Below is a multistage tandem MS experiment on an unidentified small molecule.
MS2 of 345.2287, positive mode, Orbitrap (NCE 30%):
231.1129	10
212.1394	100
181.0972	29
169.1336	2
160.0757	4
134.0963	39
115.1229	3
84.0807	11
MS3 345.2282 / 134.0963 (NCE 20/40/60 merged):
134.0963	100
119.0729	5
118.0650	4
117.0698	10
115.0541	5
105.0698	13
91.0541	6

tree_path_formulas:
C19H29N4O2+, minus C10H17N3O2 gives C9H12N+
Question: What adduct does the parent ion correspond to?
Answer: [M+H]+
Question: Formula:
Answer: C19H28N4O2
Question: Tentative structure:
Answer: CNC1CCCN(C(=O)CCNC(=O)N2CCc3ccccc3C2)C1
